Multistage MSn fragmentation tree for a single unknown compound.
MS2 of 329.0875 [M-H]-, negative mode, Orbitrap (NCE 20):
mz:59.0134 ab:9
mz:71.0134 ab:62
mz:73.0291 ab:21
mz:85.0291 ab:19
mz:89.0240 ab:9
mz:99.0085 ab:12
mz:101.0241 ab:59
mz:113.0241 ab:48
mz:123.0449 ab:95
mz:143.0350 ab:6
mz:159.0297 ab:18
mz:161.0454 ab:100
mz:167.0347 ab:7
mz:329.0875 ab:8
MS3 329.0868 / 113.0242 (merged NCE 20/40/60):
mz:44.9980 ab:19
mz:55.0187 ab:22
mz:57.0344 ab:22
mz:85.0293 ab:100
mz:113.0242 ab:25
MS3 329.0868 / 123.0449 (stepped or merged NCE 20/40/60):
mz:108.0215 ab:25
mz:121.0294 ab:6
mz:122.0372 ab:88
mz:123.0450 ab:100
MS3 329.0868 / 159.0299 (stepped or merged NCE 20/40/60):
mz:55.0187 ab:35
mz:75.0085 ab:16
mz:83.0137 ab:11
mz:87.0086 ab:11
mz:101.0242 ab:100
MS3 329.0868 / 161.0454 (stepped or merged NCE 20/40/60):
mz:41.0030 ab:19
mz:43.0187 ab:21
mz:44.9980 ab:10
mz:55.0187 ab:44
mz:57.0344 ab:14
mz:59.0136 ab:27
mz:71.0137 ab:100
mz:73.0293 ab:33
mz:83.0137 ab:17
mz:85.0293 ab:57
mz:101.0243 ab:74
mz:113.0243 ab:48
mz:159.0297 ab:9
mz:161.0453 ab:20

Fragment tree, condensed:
C14H17O9-, minus C9H12O6 gives C5H5O3-
C14H17O9-, minus C7H10O7 gives C7H7O2-
C14H17O9-, minus C8H10O4 gives C6H7O5-
C14H17O9-, minus C8H8O4 gives C6H9O5-
formula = C14H18O9
name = Phaseoloidin
smiles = O=C(O)Cc1cc(O)ccc1OC1OC(CO)C(O)C(O)C1O
